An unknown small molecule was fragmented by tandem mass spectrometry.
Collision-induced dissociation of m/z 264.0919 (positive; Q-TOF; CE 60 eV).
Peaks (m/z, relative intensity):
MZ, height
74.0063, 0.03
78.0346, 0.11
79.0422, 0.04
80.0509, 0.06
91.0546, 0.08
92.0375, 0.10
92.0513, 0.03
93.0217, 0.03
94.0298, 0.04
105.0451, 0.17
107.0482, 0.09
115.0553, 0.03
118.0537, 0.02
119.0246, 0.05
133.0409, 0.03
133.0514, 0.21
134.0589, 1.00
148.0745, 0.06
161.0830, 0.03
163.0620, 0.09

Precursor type [M+H]+; M(neutral) = 264.0919 - 1.0073 = 263.0846 Da.
formula_candidates=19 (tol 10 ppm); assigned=C11H13N5OS; error=+2.1 ppm; rdbe=8
What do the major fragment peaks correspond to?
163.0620 C7H7N4O+, loss of C4H7NS
133.0514 C6H5N4+, loss of C5H9NOS
80.0509 C5H6N+, loss of C6H8N4OS
79.0422 C5H5N+, loss of C6H9N4OS
78.0346 C5H4N+, loss of C6H10N4OS
Which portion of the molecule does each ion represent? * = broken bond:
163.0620 *C(=O)c1cnc2c(c1)nnn2C
133.0514 *c1cnc2c(c1)nnn2C
Hence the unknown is Cn1nnc2cc(C(=O)N3CCSCC3)cnc21, corresponding to C11H13N5OS.
